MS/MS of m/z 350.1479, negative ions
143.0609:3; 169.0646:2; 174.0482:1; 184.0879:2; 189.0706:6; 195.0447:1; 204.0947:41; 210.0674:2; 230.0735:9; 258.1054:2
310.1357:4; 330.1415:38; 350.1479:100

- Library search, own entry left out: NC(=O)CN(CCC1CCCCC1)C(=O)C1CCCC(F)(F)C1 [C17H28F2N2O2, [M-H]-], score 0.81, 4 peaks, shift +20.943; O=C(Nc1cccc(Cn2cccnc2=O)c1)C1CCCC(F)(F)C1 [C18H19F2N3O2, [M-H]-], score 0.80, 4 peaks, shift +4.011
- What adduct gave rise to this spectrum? [M-H]-
- So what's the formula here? C18H20F3N3O
- Precursor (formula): C18H19F3N3O-
- Neutral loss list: FH (hydrogen fluoride) to 330.1415
- Compound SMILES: Cc1cc(C)n(-c2ccc(NC(=O)C3CCC(F)(F)CC3)cc2F)n1
- MS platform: Bruker timsTOF Pro 2
- Energy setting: stepped 20/40/60 eV
- Collision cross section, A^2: 199.7
